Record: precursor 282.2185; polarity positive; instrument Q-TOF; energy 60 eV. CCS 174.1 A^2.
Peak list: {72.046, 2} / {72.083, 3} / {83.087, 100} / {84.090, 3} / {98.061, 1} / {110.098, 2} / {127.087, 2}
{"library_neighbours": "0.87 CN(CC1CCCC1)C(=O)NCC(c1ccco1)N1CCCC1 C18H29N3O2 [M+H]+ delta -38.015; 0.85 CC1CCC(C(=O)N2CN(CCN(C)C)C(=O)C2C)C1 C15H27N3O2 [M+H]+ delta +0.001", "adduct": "[M+H]+", "formula": "C15H27N3O2", "fragments": "83.087 C6H11+", "smiles": "CC1C(=O)N(CCN(C)C)CN1C(=O)C1(C)CCCC1"}
